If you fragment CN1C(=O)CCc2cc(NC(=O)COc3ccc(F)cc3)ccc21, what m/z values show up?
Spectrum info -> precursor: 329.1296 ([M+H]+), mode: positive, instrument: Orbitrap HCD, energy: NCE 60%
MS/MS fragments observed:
mz,intensity,formula
217.0973,999,C12H13N2O2+
109.0446,870,C7H6F+
176.0945,204,C10H12N2O+
161.0708,68,C9H9N2O+
175.0996,67,C11H13NO+
160.0755,58,C10H10NO+
175.0862,58,C10H11N2O+
202.0738,40,C11H10N2O2+
189.1025,36,C11H13N2O+
203.0814,29,C11H11N2O2+
